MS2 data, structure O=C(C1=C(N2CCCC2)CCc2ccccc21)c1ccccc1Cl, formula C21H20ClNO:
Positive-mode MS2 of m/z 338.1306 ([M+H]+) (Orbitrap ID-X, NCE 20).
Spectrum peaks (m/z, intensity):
86.0598,9; 98.0963,2; 125.0149,3; 138.9944,12; 198.1277,4; 199.1355,42; 213.1148,4; 253.0775,11; 338.1304,100
